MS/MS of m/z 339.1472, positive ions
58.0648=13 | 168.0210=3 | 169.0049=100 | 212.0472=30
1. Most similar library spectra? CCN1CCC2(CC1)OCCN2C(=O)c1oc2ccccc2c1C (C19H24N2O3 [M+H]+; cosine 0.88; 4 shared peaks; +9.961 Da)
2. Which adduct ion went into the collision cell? [M+H]+
3. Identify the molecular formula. C17H23ClN2O3
4. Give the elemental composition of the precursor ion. C17H24ClN2O3+
5. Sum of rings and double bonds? 7
6. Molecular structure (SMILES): CCN1CCC2(CC1)OCCN2C(=O)c1ccc(OC)c(Cl)c1
7. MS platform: Orbitrap ID-X
8. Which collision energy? NCE 60%
